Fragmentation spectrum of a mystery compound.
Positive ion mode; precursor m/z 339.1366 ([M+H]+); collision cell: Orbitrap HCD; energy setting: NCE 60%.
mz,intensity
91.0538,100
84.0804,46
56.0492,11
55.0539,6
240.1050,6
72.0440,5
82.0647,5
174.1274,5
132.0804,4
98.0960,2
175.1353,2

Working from [M+H]+: M = 339.1366 - 1.0073 = 338.1293 Da.
Accurate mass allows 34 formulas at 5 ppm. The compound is C16H22N2O4S (-2.1 ppm, 7 rings plus double bonds).
Interpreting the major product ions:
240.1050 C12H18NO2S+, loss of C4H5NO2
91.0538 C7H7+, loss of C9H16N2O4S; benzyl/tropylium
84.0804 C5H10N+, loss of C11H13NO4S; tetrahydropyridinium (piperidine type)
82.0647 C5H8N+, loss of C11H15NO4S
72.0440 C3H6NO+, loss of C13H17NO3S
56.0492 C3H6N+, loss of C13H17NO4S
55.0539 C4H7+, loss of C12H16N2O4S
Each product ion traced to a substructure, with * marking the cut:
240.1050 *N1CCC(S(=O)(=O)Cc2ccccc2)CC1
91.0538 *Cc1ccccc1
84.0804 *C1CCN(*)CC1
82.0647 *C1CCN(*)CC1
Structure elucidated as CC(=O)NCC(=O)N1CCC(S(=O)(=O)Cc2ccccc2)CC1; its formula is C16H22N2O4S.
